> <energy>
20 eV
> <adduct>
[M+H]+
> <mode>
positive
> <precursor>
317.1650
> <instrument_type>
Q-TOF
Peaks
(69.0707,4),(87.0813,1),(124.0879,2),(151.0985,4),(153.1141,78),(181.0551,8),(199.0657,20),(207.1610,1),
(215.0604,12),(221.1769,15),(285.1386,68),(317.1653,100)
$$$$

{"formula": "C13H24N4O3S", "smiles": "COC(CS(=O)(=O)N1CCCC(c2nnc[nH]2)C1)C(C)C"}
